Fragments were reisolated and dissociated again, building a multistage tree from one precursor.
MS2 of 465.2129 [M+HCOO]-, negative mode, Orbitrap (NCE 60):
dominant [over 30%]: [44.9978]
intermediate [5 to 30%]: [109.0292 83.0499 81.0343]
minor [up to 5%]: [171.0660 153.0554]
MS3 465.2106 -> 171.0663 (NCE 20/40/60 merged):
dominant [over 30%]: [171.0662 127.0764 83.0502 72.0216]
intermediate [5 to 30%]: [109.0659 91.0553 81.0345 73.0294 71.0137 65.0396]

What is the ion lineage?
C24H33O9- -(C16H22O5)-> C8H11O4-
Which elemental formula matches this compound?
C23H32O7
Compound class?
Organoheterocyclic compounds > Naphthofurans
What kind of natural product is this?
Terpenoids > Sesquiterpenoids
Give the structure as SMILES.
OC12C(=O)OCC1=CC(OC(=O)C=CC=CC(O)C(C)O)C1C(C)(C)CCCC12C
Known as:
threo-6'-Hydroxyustusolate C
Typical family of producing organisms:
Trichocomaceae
